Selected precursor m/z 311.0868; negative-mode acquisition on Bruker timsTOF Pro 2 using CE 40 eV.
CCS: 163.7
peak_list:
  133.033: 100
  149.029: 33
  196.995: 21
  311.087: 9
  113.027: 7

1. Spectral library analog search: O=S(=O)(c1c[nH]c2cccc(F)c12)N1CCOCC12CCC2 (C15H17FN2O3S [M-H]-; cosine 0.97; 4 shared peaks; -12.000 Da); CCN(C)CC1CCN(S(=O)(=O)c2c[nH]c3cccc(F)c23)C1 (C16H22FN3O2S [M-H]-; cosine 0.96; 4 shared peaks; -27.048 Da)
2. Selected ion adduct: [M-H]-
3. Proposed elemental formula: C14H17FN2O3S
4. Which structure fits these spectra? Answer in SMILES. CC1COCCN(S(=O)(=O)c2c[nH]c3cccc(F)c23)C1
